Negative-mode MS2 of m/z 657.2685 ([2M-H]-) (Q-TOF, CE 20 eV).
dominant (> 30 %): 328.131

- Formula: C17H19N3O4
- Compute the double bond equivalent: 10
